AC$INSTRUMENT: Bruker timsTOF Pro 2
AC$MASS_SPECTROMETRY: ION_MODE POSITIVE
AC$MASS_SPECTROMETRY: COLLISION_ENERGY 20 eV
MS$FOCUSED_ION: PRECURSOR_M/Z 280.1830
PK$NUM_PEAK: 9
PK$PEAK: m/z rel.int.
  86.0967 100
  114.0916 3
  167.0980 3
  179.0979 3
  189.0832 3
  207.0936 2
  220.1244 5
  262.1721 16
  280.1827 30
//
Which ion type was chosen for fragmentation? [M+H]+
Neutral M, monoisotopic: 279.1747
Formula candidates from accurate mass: C12H23F2N3O2 (-0.4 ppm), C15H22FN3O (+3.7 ppm), C15H25N3S (-4.3 ppm); 9 CHNOPSFCl formulas within 10 ppm
Write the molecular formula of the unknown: C15H22FN3O
Which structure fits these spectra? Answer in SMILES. CC(C)N(C)CC(=O)Nc1c(F)cccc1NC1CC1
